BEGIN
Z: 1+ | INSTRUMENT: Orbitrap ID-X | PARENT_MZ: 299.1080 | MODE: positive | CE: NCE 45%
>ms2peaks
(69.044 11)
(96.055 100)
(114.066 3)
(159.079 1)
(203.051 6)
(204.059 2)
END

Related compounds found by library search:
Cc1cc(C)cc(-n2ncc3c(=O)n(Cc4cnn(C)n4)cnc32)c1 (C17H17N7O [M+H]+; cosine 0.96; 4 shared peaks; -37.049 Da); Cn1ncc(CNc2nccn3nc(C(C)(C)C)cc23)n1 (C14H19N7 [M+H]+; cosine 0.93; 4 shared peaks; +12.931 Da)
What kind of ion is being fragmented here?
[M+H]+
Formulas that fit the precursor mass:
C14H14N6S (+2.2 ppm), C13H16ClFN4O (+3.5 ppm), C13H19ClN4S (-3.9 ppm); 22 CHNOPSFCl formulas within 5 ppm
Q: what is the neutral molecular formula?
C14H14N6S
Functional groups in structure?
thioether, pyridine, pyrimidine
Structure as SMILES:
S(Cc1cnn(C)n1)c1cc(C)nc(-c2ccccn2)n1
